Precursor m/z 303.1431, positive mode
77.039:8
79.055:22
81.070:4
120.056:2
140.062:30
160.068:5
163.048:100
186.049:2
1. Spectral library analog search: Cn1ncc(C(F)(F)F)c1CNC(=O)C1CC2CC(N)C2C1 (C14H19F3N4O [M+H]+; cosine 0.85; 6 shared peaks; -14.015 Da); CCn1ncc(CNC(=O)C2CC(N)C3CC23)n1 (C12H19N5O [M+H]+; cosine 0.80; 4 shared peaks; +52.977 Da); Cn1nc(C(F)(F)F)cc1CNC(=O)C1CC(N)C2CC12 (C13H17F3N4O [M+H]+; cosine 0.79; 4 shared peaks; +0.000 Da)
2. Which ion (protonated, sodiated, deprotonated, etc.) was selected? [M+H]+
3. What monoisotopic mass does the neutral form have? 302.1354
4. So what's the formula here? C13H17F3N4O
5. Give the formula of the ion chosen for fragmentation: C13H18F3N4O+
6. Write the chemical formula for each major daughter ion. 163.048 C6H6F3N2+, 160.068 C6H8F2N3+, 140.062 C6H7FN3+, 81.070 C6H9+, 79.055 C6H7+, 77.039 C6H5+
7. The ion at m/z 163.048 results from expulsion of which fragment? C7H12N2O
8. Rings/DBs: 6
9. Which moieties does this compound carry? amide, primary amine, pyrazole, trifluoromethyl
10. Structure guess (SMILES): Cn1ncc(C(F)(F)F)c1CNC(=O)C1CC(N)C2CC12
11. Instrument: Bruker timsTOF Pro 2
12. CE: 40 eV
13. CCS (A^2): 168.4
